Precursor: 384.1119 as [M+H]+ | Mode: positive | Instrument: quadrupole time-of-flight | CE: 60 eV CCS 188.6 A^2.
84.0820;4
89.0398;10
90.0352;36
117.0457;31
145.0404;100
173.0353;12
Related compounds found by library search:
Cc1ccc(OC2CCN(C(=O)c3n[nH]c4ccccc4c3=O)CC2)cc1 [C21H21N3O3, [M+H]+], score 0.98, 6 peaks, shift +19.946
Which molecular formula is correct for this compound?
C20H18ClN3O3
MS2 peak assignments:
173.0353 C9H5N2O2+, 145.0404 C8H5N2O+, 90.0352 C6H4N+, 89.0398 C7H5+, 84.0820 C5H10N+
Structure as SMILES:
O=C(c1n[nH]c2ccccc2c1=O)N1CCC(Oc2ccccc2Cl)CC1
